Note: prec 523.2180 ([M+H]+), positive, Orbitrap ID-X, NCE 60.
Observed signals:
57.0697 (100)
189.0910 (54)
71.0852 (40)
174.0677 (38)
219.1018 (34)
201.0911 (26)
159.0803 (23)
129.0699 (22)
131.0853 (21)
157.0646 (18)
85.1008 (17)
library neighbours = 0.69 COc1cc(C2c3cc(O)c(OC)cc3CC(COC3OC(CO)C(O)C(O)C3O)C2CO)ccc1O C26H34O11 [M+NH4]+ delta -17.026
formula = C26H34O11
rdbe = 10
class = Lignans, neolignans and related compounds > Lignan glycosides
np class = Shikimates and Phenylpropanoids / Lignans
name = Isolariciresinol 9'-O-glucoside
smiles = COc1cc(C2c3cc(O)c(OC)cc3CC(CO)C2COC2OC(CO)C(O)C(O)C2O)ccc1O
reported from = Sedum sarmentosum, Eucalyptus globulus, Myrsine seguinii, Myrsine africana
